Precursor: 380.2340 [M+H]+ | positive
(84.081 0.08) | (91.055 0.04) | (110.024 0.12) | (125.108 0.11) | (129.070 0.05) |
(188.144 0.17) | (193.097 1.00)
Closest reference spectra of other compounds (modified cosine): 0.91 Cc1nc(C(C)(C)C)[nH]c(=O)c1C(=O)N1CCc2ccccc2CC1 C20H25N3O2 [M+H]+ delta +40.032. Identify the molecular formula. C23H29N3O2. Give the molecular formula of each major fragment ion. 193.097 C10H13N2O2+, 188.144 C13H18N+, 129.070 C10H9+, 125.108 C7H13N2+, 91.055 C7H7+, 84.081 C5H10N+. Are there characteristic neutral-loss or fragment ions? 91.055 = benzyl/tropylium; 84.081 = tetrahydropyridinium (piperidine type). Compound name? 2-tert-butyl-6-methyl-5-[(1R,3R,5S)-3-phenyl-8-azabicyclo[3.2.1]octane-8-carbonyl]-3,4-dihydropyrimidin-4-one. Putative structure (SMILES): Cc1nc(C(C)(C)C)[nH]c(=O)c1C(=O)N1C2CCC1CC(c1ccccc1)C2. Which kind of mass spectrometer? Bruker timsTOF Pro 2. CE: 40 eV. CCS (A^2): 200.2.
